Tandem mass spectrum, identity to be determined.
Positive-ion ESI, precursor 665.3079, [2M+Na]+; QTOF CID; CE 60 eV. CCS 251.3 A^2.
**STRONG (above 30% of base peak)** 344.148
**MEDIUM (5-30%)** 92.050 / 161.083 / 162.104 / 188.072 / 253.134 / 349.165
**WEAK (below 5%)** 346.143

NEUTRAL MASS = 321.1590
PRECURSOR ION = C36H38N10NaO2+
FRAGMENTS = 344.148 C18H19N5NaO+, 253.134 C16H17N2O+, 92.050 C6H6N+
FORMULA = C18H19N5O
RDBE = 12
SMILES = C(C1CCCN1C(=O)c1ccc(C2(C#N)CC2)cc1)n1ccnn1
NAME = 1-{4-[(2S)-2-[(1H-1,2,3-triazol-1-yl)methyl]pyrrolidine-1-carbonyl]phenyl}cyclopropane-1-carbonitrile
